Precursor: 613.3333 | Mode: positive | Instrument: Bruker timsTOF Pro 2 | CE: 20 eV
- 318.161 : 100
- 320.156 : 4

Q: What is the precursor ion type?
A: [2M+Na]+
Q: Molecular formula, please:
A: C15H25N3OS
